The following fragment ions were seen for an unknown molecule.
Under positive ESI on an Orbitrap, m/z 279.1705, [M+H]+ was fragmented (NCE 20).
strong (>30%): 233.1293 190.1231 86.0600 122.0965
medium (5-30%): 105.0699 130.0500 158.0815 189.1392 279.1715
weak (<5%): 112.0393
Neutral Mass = 278.1630
Precursor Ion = C15H23N2O3+
Fragments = 233.1293 C13H17N2O2+, 190.1231 C12H16NO+, 122.0965 C8H12N+, 105.0699 C8H9+, 86.0600 C4H8NO+
Neutral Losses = C2H6O (ethanol) to 233.1293
Formula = C15H22N2O3
Rdbe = 6
Class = Organic acids and derivatives > Carboxylic acids and derivatives > Amino acids, peptides, and analogues
Groups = amide, carbamate, benzene ring
Smiles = C(CNC(=O)CCCNC(=O)OCC)c1ccccc1
Name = santacruzamate A
